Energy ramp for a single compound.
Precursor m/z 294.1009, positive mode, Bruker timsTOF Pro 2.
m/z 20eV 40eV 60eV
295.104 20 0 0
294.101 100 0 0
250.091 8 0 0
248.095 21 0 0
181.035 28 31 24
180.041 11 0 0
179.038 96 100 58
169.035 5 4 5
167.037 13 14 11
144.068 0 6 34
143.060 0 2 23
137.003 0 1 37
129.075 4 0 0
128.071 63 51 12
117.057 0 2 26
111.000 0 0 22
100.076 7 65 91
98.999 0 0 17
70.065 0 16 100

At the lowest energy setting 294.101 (C14H17ClN3O2+) is the base peak; at the highest, 70.065 (C4H8N+) is.
Adduct: [M+H]+
Fragments: 248.095 C13H15ClN3+, 179.038 C9H8ClN2+, 167.037 C8H8ClN2+, 144.068 C9H8N2+, 143.060 C9H7N2+, 128.071 C6H10NO2+, 100.076 C5H10NO+, 70.065 C4H8N+
Formula: C14H16ClN3O2
Smiles: Cn1c(CN2CCCC2C(=O)O)nc2cc(Cl)ccc21
Name: (2R)-1-[(5-chloro-1-methyl-1H-1,3-benzodiazol-2-yl)methyl]pyrrolidine-2-carboxylic acid
